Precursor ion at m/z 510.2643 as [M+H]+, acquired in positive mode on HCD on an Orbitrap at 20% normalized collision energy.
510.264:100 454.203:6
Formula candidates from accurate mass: C26H35N7O2S (-0.5 ppm), C17H35N9O9 (+2.5 ppm), C19H37F5N5O3P (+3.2 ppm), C19H42Cl2FN5O5 (+4.6 ppm); 100 CHNOPSFCl formulas within 5 ppm. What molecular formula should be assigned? C26H35N7O2S. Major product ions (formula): 454.203 C22H28N7O2S+. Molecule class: Organoheterocyclic compounds > Diazinanes > Piperazines. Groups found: tertiary amine, aniline nitrogen, sulfonamide, benzene ring, piperazine, pyrimidine. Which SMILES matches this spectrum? Cc1cnc(Nc2ccc(N3CCN(C)CC3)cc2)nc1Nc1cccc(S(=O)(=O)NC(C)(C)C)c1.
